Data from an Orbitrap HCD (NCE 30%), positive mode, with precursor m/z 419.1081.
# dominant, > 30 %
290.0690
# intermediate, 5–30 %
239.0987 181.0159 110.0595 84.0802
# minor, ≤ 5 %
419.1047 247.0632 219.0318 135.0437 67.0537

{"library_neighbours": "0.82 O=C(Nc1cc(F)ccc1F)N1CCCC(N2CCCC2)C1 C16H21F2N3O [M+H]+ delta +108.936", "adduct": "[M+H]+", "formula": "C20H17ClF2N4O2", "fragments": "290.0690 C14H13ClN3O2+, 247.0632 C13H12ClN2O+, 239.0987 C12H13F2N2O+, 110.0595 C6H8NO+, 84.0802 C5H10N+, 67.0537 C5H7+", "diagnostic_ions": "84.0802 = tetrahydropyridinium (piperidine type)", "smiles": "O=C(Nc1ccc(F)cc1F)N1CCC(n2cnc3cc(Cl)ccc3c2=O)CC1", "name": "4-(7-CHLORO-4-OXO-3,4-DIHYDROQUINAZOLIN-3-YL)-N-(2,4-DIFLUOROPHENYL)PIPERIDINE-1-CARBOXAMIDE"}
